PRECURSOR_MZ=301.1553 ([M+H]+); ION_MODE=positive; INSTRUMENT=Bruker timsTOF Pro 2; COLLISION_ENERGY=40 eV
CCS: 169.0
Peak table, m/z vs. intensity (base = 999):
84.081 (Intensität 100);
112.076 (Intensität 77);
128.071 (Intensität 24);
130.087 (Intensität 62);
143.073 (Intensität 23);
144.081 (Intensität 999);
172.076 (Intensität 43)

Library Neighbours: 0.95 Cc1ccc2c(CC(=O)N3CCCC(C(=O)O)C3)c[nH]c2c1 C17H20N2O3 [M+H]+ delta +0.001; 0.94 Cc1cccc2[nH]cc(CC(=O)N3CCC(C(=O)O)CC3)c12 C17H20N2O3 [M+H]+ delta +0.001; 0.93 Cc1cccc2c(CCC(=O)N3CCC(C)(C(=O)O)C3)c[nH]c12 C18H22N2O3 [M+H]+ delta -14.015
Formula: C17H20N2O3
Fragments: 144.081 C10H10N+; 112.076 C6H10NO+; 84.081 C5H10N+
Groups: carboxylic acid; amide; benzene ring; indole; piperidine
Smiles: Cc1cccc2[nH]cc(CC(=O)N3CCCC(C(=O)O)C3)c12
